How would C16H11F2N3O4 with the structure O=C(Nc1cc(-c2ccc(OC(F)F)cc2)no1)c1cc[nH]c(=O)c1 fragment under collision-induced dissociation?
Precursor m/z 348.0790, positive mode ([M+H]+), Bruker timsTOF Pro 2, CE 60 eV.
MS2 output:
tall (30-100%): 94.0295,119.0245 [C6H3N2O+],121.0402,132.0452,147.0198
medium (5-30%): 78.0347,91.0298,93.0454,103.0299,104.0133 [C6H2NO+],105.0340 [C7H5O+],122.0242 [C6H4NO2+],139.0501 [C6H7N2O2+],165.0302,165.0701,182.0422 [C9H6F2NO+]
